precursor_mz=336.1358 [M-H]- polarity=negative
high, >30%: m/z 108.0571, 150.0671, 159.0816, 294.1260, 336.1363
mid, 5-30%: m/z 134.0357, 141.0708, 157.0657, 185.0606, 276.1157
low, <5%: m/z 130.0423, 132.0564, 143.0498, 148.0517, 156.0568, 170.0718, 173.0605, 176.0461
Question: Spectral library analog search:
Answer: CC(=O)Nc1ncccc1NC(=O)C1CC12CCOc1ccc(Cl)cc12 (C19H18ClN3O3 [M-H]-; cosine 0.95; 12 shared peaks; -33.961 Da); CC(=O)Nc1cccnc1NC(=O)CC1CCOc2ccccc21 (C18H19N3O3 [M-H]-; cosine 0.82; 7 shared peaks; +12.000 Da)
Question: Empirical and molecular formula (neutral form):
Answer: C19H19N3O3
Question: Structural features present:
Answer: amide, benzene ring, pyridine
Question: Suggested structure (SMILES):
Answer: CC(=O)Nc1cccnc1NC(=O)C1CC12CCOc1ccccc12
Question: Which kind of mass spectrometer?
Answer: Bruker timsTOF Pro 2
Question: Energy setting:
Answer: 20/40/60 eV combined
Question: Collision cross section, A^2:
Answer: 182.3
